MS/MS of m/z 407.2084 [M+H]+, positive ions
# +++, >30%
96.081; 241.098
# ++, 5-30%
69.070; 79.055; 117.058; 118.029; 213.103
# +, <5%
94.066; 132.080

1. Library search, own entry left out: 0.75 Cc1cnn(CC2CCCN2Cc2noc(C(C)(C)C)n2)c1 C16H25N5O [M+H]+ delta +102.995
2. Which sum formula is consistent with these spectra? C23H26N4O3
3. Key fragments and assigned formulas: 241.098 C14H13N2O2+; 213.103 C13H13N2O+; 117.058 C8H7N+; 94.066 C6H8N+; 69.070 C5H9+
4. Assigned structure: O=C(NCC(CO)Cc1cccnc1)c1ccc2c(=O)n3c(nc2c1)CCCCC3
5. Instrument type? Bruker timsTOF Pro 2
6. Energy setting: 60 eV
7. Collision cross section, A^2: 201.9
